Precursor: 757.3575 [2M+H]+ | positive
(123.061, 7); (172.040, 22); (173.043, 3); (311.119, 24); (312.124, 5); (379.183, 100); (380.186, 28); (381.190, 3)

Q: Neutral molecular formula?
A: C23H23FN2O2
Q: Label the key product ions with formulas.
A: 311.119 C18H16FN2O2+
Q: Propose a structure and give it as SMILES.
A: O=C(c1ccc(-c2cnco2)cc1)N(CCc1ccc(F)cc1)C1CCCC1
Q: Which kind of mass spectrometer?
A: Bruker timsTOF Pro 2
Q: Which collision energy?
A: 20/40/60 eV combined
Q: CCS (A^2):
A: 282.1
